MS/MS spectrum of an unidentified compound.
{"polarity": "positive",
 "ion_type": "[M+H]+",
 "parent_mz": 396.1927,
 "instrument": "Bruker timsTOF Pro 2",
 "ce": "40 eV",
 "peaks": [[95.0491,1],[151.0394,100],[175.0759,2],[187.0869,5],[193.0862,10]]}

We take [M+H]+, so the intact neutral weighs 396.1927 - 1.0073 = 395.1854 Da.
Accurate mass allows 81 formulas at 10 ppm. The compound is C22H25N3O4 (+2.3 ppm, 12 rings plus double bonds).
Main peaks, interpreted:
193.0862 C11H13O3+, loss of C11H13N3O
187.0869 C11H11N2O+, loss of C11H15NO3
151.0394 C8H7O3+, loss of C14H19N3O
Spectrum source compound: COc1ccc(C(=O)NC(C)Cn2ncc3ccccc3c2=O)c(OC(C)C)c1, C22H25N3O4.
Similar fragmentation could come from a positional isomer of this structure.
